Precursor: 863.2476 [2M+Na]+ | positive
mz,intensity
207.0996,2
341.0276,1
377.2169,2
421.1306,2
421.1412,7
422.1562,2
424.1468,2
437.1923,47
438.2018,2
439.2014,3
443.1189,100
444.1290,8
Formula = C24H18F2N2O3
Smiles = c1c(CN(C)C(=O)c2ccc(CN3C(=O)c4ccccc4C3=O)cc2)ccc(F)c1F
Instrument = Bruker timsTOF Pro 2
Collision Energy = 60 eV
Ccs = 276.8
